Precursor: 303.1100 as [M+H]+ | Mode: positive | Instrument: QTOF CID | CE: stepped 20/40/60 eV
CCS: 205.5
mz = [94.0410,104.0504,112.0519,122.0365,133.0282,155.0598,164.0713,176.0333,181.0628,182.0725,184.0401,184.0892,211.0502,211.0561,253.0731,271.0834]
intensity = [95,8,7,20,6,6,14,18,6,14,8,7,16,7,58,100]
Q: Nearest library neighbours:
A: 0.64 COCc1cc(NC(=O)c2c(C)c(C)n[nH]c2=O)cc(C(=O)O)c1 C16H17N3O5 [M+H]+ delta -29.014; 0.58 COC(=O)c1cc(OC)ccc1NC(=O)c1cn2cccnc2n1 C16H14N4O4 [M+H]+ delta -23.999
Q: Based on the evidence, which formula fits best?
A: C14H14N4O4
Q: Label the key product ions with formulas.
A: 271.0834 C13H11N4O3+, 253.0731 C13H9N4O2+, 176.0333 C9H6NO3+, 164.0713 C9H10NO2+, 133.0282 C8H5O2+, 122.0365 C5H4N3O+, 104.0504 C7H6N+, 94.0410 C4H4N3+
Q: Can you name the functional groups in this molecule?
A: carboxylic acid; amide; methoxy; benzene ring
Q: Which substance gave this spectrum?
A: 3-(3-aminopyrazine-2-amido)-5-(methoxymethyl)benzoic acid
Q: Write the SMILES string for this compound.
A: COCc1cc(NC(=O)c2nccnc2N)cc(C(=O)O)c1
